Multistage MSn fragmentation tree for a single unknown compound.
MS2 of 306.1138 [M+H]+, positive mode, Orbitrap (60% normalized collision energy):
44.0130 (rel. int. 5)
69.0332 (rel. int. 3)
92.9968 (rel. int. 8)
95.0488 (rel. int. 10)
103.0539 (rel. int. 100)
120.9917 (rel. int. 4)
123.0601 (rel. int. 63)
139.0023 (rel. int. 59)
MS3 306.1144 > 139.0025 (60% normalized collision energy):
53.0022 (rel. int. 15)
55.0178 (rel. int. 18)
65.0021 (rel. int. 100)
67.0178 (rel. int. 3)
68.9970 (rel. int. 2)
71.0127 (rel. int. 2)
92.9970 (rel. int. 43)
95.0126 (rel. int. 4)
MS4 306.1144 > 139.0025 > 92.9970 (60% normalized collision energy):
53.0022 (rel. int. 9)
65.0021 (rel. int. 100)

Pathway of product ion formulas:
C16H17FNO4+ -(C10H14FN)-> C6H3O4+ -(CH2O2)-> C5HO2+
1. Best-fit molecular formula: C16H16FNO4
2. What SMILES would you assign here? CCN(C(=O)c1cc(C(=O)O)co1)C(C)c1ccc(F)cc1
